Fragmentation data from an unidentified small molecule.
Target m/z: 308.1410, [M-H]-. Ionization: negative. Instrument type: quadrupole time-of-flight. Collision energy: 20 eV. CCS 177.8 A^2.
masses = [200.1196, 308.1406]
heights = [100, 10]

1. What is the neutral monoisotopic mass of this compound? 309.1477
2. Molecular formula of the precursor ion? C18H18N3O2-
3. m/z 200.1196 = C12H14N3-
4. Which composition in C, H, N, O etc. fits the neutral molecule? C18H19N3O2
5. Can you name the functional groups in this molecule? amide; benzene ring; pyrrolidine; furan; imidazole
6. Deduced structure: Cc1ccc2[nH]c(C3CCCN3C(=O)Cc3ccoc3)nc2c1
